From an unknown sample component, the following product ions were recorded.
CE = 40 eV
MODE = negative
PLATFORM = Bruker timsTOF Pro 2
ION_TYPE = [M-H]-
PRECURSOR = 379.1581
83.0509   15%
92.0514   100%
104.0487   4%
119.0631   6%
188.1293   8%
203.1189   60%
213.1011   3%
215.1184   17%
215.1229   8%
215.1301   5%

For [M-H]- the neutral molecule weighs 379.1581 + 1.0073 = 380.1654.
formula_candidates=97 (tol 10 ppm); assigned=C21H21FN4O2; error=+1.4 ppm; rdbe=13
Formulas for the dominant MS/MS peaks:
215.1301 C12H15N4-, loss of C9H5FO2
215.1184 C13H15N2O-, loss of C8H5FN2O
203.1189 C12H15N2O-, loss of C9H5FN2O
104.0487 C7H6N-, loss of C14H14FN3O2
83.0509 C5H7O-, loss of C16H13FN4O
It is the C21H21FN4O2 compound drawn as O=C(Nc1ccccc1)C1CCCN(Cc2nc(-c3ccc(F)cc3)no2)C1.
